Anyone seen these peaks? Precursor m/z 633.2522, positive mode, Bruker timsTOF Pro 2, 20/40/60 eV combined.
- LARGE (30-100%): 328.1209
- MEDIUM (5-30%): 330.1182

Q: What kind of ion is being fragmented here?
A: [2M+Na]+
Q: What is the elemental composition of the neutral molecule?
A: C14H19N5OS
Q: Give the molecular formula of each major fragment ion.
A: 328.1209 C14H19N5NaOS+
